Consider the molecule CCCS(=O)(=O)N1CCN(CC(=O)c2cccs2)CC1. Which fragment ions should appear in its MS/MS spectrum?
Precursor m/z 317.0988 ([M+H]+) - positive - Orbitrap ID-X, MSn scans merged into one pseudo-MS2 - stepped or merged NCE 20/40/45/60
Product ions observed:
42.034 [0.12] | 56.049 [0.46] | 70.065 [0.39] | 97.010 [0.08] | 97.076 [0.11] | 99.091 [1.00] | 205.100 [0.40] | 317.099 [0.92]
